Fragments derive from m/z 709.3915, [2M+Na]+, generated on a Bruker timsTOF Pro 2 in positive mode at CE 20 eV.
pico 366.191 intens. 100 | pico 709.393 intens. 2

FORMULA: C18H25N5O2
FRAGMENTS: 366.191 C18H25N5NaO2+
